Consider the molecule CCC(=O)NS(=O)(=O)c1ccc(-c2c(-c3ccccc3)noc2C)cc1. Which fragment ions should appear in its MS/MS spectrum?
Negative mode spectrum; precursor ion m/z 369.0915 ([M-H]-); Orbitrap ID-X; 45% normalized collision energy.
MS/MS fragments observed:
- high: 119.0497,145.0527,234.0913
- mid: 41.9981,72.0449,118.0657,147.0446,173.0475,192.0811,207.0680,250.0861,266.0481
